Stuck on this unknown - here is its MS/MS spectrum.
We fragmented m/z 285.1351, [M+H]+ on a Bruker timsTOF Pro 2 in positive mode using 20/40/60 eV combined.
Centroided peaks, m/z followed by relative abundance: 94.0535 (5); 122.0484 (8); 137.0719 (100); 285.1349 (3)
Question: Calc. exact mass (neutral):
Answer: 284.1273
Question: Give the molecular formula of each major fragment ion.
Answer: 137.0719 C7H9N2O+, 122.0484 C6H6N2O+, 94.0535 C5H6N2+
Question: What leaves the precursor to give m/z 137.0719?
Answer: C8H8N2O
Question: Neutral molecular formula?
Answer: C15H16N4O2
Question: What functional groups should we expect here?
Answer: amide, lactam, benzene ring, pyrazole
Question: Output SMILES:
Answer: CC(C)c1cc(C(=O)N2CC(=O)Nc3ccccc32)n[nH]1
Question: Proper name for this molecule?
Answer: 4-[5-(propan-2-yl)-1H-pyrazole-3-carbonyl]-1,2,3,4-tetrahydroquinoxalin-2-one
